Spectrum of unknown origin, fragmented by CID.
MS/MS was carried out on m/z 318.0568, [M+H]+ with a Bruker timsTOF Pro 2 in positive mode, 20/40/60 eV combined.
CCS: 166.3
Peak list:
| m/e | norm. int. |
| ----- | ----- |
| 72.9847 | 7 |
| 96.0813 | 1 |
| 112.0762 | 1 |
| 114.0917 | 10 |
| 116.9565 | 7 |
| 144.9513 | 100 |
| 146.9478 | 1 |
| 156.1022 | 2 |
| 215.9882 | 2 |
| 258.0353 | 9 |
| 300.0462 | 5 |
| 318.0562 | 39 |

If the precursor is [M+H]+, then M = 318.0568 - 1.0073 = 317.0495 Da.
Formula: C13H16ClNO4S, +2.1 ppm, RDBE 6 (one of 72 candidates at 10 ppm).
Interpreting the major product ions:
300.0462 C13H15ClNO3S+, loss of water (H2O)
258.0353 C11H13ClNO2S+, loss of acetic acid (C2H4O2)
144.9513 C5H2ClOS+, loss of C8H15NO3
116.9565 C4H2ClS+, loss of C9H15NO4
114.0917 C6H12NO+, loss of C7H5ClO3S
The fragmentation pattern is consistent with c1(C(=O)N(CCC(=O)O)CC2CCCO2)ccc(Cl)s1, formula C13H16ClNO4S.
